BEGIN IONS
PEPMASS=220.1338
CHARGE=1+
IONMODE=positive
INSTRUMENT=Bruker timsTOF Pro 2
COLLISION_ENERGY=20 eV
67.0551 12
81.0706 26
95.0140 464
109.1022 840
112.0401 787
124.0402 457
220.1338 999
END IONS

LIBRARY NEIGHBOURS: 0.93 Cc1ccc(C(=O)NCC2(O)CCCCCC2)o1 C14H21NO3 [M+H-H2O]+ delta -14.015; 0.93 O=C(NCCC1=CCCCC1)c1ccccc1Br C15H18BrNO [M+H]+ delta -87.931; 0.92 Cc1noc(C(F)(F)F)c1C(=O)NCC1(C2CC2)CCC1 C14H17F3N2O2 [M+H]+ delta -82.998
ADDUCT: [M+H-CH3OH]+
FORMULA: C14H21NO3
FRAGMENTS: 112.0401 C5H6NO2+; 109.1022 C8H13+; 95.0140 C5H3O2+
SMILES: COC1(CNC(=O)c2ccco2)CCC(C)CC1
